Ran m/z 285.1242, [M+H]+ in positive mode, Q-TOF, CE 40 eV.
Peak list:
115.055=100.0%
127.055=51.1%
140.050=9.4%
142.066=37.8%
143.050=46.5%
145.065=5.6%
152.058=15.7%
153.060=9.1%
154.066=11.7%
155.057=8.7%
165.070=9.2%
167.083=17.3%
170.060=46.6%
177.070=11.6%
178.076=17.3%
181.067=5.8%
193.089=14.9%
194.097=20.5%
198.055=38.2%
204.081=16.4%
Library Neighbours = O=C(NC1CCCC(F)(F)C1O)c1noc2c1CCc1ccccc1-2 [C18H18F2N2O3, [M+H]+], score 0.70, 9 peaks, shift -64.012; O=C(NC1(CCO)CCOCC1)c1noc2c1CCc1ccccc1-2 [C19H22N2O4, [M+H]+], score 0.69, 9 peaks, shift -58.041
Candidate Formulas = C16H16N2O3 (+2.9 ppm), C13H20ClF3O (+5.1 ppm), C14H13FN6 (-5.8 ppm), C8H21ClN6OS (-5.9 ppm), C11H14F2N6O (-9.8 ppm); 31 CHNOPSFCl formulas within 10 ppm
Formula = C16H16N2O3
Precursor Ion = C16H17N2O3+
Smiles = O=C(NC1CCC1O)c1noc2c1CCc1ccccc1-2
